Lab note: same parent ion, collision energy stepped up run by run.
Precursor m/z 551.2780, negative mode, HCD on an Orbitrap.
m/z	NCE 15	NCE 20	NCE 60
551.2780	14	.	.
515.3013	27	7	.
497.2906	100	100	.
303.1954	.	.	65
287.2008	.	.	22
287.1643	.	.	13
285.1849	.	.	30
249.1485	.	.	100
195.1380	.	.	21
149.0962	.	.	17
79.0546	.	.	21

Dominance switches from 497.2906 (C30H41O6-) to 249.1485 (C15H21O3-) across the collision energy range.
- Fragmented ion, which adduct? [M+Cl]-
- Main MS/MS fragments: 515.3013 C30H43O7-, 497.2906 C30H41O6-, 303.1954 C19H27O3-, 287.2008 C19H27O2-, 287.1643 C18H23O3-, 285.1849 C19H25O2-, 249.1485 C15H21O3-, 195.1380 C12H19O2-
- Formula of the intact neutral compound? C30H44O7
- Deduced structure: CC(CC(=O)CC(C)C1CC(=O)C2(C)C3=C(C(=O)CC12C)C1(C)CCC(O)C(C)(C)C1CC3O)C(=O)O
- Any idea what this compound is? Ganoderic acid B
- Has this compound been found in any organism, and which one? Ganoderma lucidum, Ganoderma sinense
